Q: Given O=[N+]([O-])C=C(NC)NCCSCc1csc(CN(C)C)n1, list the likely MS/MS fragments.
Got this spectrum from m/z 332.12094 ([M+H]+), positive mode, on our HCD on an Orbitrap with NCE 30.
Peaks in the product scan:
Abundant [above 30% of base peak]: 58.06501 [C3H8N+], 131.06372 [C5H11N2S+], 155.06381 [C7H11N2S+]. Less abundant [5-30%]: 56.04944 [C3H6N+], 99.09158 [C5H11N2+], 100.09943 [C5H12N2+], 154.05606 [C7H10N2S+], 187.03635 [C7H11N2S2+], 232.09418 [C9H18N3S2+], 243.08690, 271.10550 [C11H19N4S2+]. Low abundance [below 5%]: 215.06772 [C9H15N2S2+].
